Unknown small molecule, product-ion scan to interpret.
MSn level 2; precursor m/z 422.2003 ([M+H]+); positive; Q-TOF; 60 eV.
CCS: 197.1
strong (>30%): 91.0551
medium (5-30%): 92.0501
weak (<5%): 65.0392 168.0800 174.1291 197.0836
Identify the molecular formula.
C25H28ClN3O
Inferred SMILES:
Clc1ccc(OCc2cccnc2)c(CNC2CCN(Cc3ccccc3)CC2)c1
